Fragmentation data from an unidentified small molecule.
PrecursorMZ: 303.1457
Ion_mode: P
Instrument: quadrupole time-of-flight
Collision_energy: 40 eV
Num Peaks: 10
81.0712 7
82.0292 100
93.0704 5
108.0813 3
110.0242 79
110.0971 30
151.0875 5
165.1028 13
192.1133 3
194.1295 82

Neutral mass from [M+H]+: 303.1457 - 1.0073 = 302.1384 Da.
Against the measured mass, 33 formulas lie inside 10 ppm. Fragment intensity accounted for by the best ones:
C15H18N4O3 +1.8 ppm, 98%
C12H19FN4O4 -2.0 ppm, 98%
C10H19ClN8O +4.6 ppm, 98%
Rather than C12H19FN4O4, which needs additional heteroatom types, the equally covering C15H18N4O3 is selected (+1.8 ppm, RDBE 9).
Given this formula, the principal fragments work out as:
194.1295 C10H16N3O+, loss of C5H3NO2
165.1028 C9H13N2O+, loss of C6H6N2O2
151.0875 C8H11N2O+, loss of C7H8N2O2
110.0971 C7H12N+, loss of C8H7N3O3
110.0242 C5H4NO2+, loss of C10H15N3O
108.0813 C7H10N+, loss of C8H9N3O3
93.0704 C7H9+, loss of C8H10N4O3
82.0292 C4H4NO+, loss of C11H15N3O2
81.0712 C6H9+, loss of C9H10N4O3
Identification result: 5-[(3aR,6aR)-2-(3-methyl-1,2-oxazole-4-carbonyl)-octahydrocyclopenta[c]pyrrol-3a-yl]-3-methyl-1,2,4-oxadiazole (C15H18N4O3) with SMILES Cc1noc(C23CCCC2CN(C(=O)c2conc2C)C3)n1.
